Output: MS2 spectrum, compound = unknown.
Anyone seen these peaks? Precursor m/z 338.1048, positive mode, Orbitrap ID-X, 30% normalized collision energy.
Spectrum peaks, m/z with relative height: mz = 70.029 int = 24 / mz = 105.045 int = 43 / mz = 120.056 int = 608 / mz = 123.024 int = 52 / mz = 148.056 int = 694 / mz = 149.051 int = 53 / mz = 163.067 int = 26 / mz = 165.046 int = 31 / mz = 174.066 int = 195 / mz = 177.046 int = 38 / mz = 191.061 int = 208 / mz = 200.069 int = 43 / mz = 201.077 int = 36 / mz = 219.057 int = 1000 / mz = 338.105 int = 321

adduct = [M+H]+
precursor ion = C17H13FN5O2+
formula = C17H12FN5O2
rdbe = 14
smiles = Fc1ccccc1-c1nnc(CCc2nc(-c3ccccn3)no2)o1
